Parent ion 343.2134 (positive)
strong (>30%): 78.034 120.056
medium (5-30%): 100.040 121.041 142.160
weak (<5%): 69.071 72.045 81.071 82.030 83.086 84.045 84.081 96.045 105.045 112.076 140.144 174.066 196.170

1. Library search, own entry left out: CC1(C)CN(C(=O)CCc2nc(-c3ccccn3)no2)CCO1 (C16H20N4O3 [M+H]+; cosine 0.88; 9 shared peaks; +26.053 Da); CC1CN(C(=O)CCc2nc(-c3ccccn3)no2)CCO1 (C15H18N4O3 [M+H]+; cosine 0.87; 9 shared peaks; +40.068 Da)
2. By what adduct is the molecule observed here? [M+H]+
3. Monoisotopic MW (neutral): 342.2056
4. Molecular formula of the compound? C19H26N4O2
5. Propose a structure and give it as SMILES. CC(C)CC1CCCN(C(=O)CCc2nc(-c3ccccn3)no2)C1
6. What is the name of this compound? 1-[3-(2-methylpropyl)piperidin-1-yl]-3-[3-(pyridin-2-yl)-1,2,4-oxadiazol-5-yl]propan-1-one
7. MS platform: Bruker timsTOF Pro 2
8. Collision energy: 60 eV
9. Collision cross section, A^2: 188.9
